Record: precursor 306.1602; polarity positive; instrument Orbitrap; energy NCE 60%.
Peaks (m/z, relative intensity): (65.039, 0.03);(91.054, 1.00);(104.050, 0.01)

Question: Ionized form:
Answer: [M+H]+
Question: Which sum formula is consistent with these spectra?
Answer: C19H19N3O
Question: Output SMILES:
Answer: c1ccccc1-c1nc(=O)cc(CN(C)Cc2ccccc2)[nH]1
